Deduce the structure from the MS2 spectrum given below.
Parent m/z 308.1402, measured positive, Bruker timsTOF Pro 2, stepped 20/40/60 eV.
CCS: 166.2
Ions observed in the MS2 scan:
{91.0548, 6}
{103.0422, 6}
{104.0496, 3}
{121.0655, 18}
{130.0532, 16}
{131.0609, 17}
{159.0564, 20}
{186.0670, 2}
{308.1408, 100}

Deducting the [M+H]+ adduct from the precursor gives 308.1402 - 1.0073 = 307.1329 Da.
Mass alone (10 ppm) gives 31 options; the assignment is C18H17N3O2, error +2.8 ppm, RDBE 12.
So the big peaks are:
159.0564 C9H7N2O+, loss of C9H11NO
131.0609 C8H7N2+, loss of C10H11NO2
130.0532 C8H6N2+, loss of C10H12NO2
121.0655 C8H9O+, loss of C10H9N3O
91.0548 C7H7+, loss of C11H11N3O2; benzyl/tropylium
The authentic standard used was N-[(3-methoxyphenyl)methyl]-N-methyl-1,6-naphthyridine-4-carboxamide, C18H17N3O2, SMILES COc1cccc(CN(C)C(=O)c2ccnc3ccncc23)c1.
